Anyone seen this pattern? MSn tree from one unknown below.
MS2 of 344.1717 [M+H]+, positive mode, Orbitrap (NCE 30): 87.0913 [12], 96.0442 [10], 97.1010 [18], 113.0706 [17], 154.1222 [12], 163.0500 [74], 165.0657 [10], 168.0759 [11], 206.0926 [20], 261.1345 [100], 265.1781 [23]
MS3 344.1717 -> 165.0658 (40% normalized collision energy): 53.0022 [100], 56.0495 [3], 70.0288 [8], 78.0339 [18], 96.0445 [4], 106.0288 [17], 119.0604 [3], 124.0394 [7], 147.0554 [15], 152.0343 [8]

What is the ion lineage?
C17H22N5O3+ -(C9H13N3O)-> C8H9N2O2+
Q: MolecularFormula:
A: C17H21N5O3
Q: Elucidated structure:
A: CNC(=O)c1ccc(C(=O)N2CCN(Cc3cc(C)no3)CC2)cn1
